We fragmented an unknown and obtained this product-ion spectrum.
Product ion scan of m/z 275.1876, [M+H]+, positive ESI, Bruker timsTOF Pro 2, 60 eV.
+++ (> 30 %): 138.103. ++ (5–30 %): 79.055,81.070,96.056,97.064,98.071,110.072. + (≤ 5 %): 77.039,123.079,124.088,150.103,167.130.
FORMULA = C15H22N4O
SMILES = Cn1cnnc1C1CCCN(C(=O)C2CC=CCC2)C1
